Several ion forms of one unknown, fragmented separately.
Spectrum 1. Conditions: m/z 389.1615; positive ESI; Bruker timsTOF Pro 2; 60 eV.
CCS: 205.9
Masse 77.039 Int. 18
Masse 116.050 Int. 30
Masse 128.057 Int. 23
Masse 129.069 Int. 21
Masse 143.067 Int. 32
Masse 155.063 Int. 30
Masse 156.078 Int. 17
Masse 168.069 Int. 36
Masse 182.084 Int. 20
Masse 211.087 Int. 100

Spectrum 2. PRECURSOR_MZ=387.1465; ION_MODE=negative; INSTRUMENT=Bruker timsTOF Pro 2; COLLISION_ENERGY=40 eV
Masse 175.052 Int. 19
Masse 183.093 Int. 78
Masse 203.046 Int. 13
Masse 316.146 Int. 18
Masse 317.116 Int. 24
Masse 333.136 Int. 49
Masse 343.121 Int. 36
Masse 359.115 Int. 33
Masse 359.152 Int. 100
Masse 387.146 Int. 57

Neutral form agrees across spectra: 388.1542 from 389.1615 as [M+H]+; 388.1538 from 387.1465 as [M-H]-.
1. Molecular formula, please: C22H20N4O3
2. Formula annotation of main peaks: from the [M-H]- precursor, 359.152 C21H19N4O2-; 359.115 C20H15N4O3-; 343.121 C20H15N4O2-; 333.136 C19H17N4O2-; 183.093 C12H11N2-
3. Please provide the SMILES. CC1Oc2ccc(NC(=O)c3cc(C4CC4)nn3-c3ccccc3)cc2NC1=O
